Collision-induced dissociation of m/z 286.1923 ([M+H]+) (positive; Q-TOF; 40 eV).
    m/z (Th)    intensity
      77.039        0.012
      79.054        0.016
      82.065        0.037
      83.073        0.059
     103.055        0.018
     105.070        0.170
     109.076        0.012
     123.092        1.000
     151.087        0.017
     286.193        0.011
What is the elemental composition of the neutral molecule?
C17H23N3O
SMILES:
Cc1n[nH]c(C)c1C(C)C(=O)N(C)CCc1ccccc1
